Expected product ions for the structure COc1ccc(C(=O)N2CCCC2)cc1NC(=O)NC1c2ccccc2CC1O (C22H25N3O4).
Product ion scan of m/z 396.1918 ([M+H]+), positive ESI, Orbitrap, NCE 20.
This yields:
  (133.0648 m/z, 9) C9H9O+
  (193.0609 m/z, 4) C9H9N2O3+
  (221.1287 m/z, 5) C12H17N2O2+
  (247.1080 m/z, 7) C13H15N2O3+
  (264.1344 m/z, 100) C13H18N3O3+
